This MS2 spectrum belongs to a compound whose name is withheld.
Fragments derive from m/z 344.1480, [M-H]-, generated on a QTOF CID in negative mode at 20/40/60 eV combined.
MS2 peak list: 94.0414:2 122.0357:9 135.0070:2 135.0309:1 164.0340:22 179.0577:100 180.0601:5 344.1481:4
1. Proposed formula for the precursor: C15H18N7O3-
2. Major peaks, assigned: 179.0577 C7H7N4O2-; 122.0357 C5H4N3O-
3. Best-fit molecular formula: C15H19N7O3
4. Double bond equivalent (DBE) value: 10
5. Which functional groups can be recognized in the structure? amide; imidazole; pyrazole; pyrimidine
6. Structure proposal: C(Cn1cnc2c1c(=O)n(C)c(=O)n2C)C(=O)Nc1cn(C)nc1C
